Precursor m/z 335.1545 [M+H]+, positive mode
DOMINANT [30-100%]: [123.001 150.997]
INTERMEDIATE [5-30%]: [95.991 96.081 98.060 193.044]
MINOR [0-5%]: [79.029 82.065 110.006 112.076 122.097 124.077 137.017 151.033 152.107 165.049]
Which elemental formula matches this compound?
C16H22N4O2S
Write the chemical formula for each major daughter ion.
193.044 C9H9N2OS+; 165.049 C8H9N2S+; 150.997 C6H3N2OS+; 124.077 C7H10NO+; 123.001 C5H3N2S+; 98.060 C5H8NO+; 96.081 C6H10N+; 82.065 C5H8N+
Neutral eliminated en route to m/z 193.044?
C7H14N2O
Structure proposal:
C1CN(CCCc2nc(-c3cccs3)no2)CCC1C(=O)NC
Instrument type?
Bruker timsTOF Pro 2
Which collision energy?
60 eV
CCS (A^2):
173.7
